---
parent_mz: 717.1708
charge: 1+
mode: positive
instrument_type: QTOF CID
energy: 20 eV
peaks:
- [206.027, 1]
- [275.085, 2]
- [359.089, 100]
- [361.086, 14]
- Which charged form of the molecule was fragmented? [2M+H]+
- State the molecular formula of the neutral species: C18H18N2O2S2
- For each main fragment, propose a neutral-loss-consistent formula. 359.089 C18H19N2O2S2+
- Identify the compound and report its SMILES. C=CCN(Cc1cccs1)C(=O)c1ccc2c(c1)NC(=O)CCS2
